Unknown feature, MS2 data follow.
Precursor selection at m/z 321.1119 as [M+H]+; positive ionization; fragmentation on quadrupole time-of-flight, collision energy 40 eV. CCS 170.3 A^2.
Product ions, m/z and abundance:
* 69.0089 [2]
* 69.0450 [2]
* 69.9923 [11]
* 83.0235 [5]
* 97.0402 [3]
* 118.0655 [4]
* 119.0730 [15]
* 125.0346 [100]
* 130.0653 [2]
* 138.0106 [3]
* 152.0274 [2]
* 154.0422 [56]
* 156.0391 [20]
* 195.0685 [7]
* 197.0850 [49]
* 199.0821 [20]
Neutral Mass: 320.1040
Precursor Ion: C15H18ClN4O2+
Fragments: 197.0850 C10H14ClN2+; 195.0685 C10H12ClN2+; 154.0422 C8H9ClN+; 125.0346 C5H5N2O2+; 119.0730 C8H9N+
Formula: C15H17ClN4O2
Rdbe: 9
Groups: aniline nitrogen; urea; benzene ring; piperazine; aryl chloride
Smiles: Cc1cc(NC(=O)N2CCN(c3cccc(Cl)c3)CC2)no1
